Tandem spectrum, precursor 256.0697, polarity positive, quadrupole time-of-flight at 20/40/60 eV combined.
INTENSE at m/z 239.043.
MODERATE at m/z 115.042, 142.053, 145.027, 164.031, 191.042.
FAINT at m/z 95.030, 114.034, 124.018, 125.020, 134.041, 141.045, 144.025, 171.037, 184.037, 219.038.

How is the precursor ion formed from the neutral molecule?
[M+H]+
Neutral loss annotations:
H3N (ammonia) to 239.043
Elemental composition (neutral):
C11H8F3N3O
Q: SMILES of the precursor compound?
NC(=O)c1ccn(-c2cccc(C(F)(F)F)c2)n1
